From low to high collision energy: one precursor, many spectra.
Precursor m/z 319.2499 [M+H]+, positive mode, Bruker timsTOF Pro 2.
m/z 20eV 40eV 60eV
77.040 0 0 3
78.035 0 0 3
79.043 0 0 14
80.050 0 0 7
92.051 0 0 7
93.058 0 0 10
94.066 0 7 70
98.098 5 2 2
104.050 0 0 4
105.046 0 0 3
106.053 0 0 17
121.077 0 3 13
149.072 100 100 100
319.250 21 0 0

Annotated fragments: 149.072 C8H9N2O+; 121.077 C7H9N2+; 106.053 C6H6N2+; 94.066 C6H8N+; 93.058 C6H7N+; 79.043 C5H5N+
Deduce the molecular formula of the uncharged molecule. C18H30N4O
Assigned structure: CC(C)CN(C(=O)c1ccc(N(C)C)nc1)C1CCN(C)CC1
Best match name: 6-(dimethylamino)-N-(1-methylpiperidin-4-yl)-N-(2-methylpropyl)pyridine-3-carboxamide
